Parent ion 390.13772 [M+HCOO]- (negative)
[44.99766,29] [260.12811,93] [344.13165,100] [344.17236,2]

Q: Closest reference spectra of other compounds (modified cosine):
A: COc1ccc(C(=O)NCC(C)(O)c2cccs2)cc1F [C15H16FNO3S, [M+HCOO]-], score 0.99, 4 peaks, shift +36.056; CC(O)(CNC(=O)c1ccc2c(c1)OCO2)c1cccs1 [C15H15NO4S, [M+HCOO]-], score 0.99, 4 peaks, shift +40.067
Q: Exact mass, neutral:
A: 345.1399
Q: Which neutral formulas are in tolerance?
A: C17H25F2NS2 (-0.4 ppm), C11H27N3O5S2 (+0.9 ppm), C19H23NO3S (-1.0 ppm), C10H23N3O10 (+3.4 ppm), C19H21ClFN3 (-3.7 ppm); 28 CHNOPSFCl formulas within 5 ppm
Q: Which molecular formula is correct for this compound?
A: C19H23NO3S
Q: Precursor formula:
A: C20H24NO5S-
Q: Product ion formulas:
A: 344.13165 C19H22NO3S-, 260.12811 C15H18NO3-
Q: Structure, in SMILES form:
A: CC(O)(CNC(=O)C1(c2ccccc2)CCOCC1)c1cccs1
Q: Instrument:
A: Orbitrap ID-X
Q: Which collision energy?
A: NCE 20%
